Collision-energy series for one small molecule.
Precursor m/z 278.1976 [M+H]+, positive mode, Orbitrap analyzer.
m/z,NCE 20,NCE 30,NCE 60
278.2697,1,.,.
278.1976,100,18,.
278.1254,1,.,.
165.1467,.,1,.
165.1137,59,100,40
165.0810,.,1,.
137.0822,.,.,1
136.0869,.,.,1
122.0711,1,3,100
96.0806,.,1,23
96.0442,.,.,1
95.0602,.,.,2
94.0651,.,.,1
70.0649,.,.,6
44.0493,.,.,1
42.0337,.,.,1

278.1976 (C14H24N5O+) rules the low-energy spectrum, and 122.0711 (C6H8N3+) rules the high-energy one.
For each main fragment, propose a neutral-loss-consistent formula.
165.1137 C8H13N4+, 122.0711 C6H8N3+, 96.0806 C6H10N+
Molecular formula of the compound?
C14H23N5O
Structural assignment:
O=C(CN1CCC(c2ncn[nH]2)CC1)N1CCCCC1
